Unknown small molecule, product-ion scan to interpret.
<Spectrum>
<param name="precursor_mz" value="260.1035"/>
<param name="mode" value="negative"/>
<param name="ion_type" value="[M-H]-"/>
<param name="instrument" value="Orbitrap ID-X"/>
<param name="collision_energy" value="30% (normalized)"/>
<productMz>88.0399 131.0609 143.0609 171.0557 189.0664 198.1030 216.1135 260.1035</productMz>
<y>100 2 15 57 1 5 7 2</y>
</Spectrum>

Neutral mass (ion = [M-H]-): 260.1035 + 1.0073 = 261.1108 Da.
Mass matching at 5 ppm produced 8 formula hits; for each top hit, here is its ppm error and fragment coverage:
C9H19F3NO2P +0.9 ppm, 53%
C8H16ClN7O +1.1 ppm, 1%
C7H16N7O2P +1.8 ppm, 85%
C13H15N3O3 -2.2 ppm, 100%
C8H15F4N3O2 +2.8 ppm, 53%
Discriminating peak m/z 143.0609: C13H15N3O3 explains as C9H7N2-; C7H16N7O2P has no candidate.
Most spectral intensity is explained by C13H15N3O3; it sits at -2.2 ppm with RDBE 8.
Key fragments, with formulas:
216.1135 C12H14N3O-, loss of carbon dioxide (CO2)
198.1030 C12H12N3-, loss of CH2O3
171.0557 C10H7N2O-, loss of C3H7NO2
143.0609 C9H7N2-, loss of C4H7NO3
88.0399 C3H6NO2-, loss of C10H8N2O
ID: CC(NC(=O)CCc1nc2ccccc2[nH]1)C(=O)O  FORMULA: C13H15N3O3
